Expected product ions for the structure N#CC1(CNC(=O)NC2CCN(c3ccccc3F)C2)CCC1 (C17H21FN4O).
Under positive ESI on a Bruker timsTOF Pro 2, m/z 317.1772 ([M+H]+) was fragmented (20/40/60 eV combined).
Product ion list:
dominant [above 30% of base peak]: [122.0411	164.0881	181.1149	317.1778]
intermediate [5-30%]: [95.0304	124.0567	136.0569	162.0725	206.1299	207.0937]
minor [below 5%]: [102.0350	109.0458	148.0565	150.0675	178.0983]
